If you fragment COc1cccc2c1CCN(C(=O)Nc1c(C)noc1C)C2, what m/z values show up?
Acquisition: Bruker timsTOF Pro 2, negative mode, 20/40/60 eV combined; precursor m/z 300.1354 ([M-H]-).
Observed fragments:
abundant (above 30% of base peak): 300.1358, 98.0253, 215.0834, 144.0457, 111.0562, 138.0433, 132.0453, 146.0614
less abundant (5-30%): 257.1296, 200.0598, 259.1094, 145.0535
